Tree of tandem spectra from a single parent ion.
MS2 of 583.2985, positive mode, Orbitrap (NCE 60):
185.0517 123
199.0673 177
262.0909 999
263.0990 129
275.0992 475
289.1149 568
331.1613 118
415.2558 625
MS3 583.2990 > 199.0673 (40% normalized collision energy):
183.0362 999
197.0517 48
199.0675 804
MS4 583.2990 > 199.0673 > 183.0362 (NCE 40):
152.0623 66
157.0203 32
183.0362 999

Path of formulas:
C37H44O4P+ -(C24H32O4)-> C13H12P+ -(CH4)-> C12H8P+
Question: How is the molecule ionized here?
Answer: [M]+
Question: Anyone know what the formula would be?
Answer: C37H44O4P+
Question: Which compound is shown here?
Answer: (11-((4-Hydroxy-3-methoxybenzoyl)oxy)undecyl)triphenylphosphonium
Question: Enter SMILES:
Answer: c1([P+](CCCCCCCCCCCOC(=O)c2ccc(O)c(OC)c2)(c2ccccc2)c2ccccc2)ccccc1
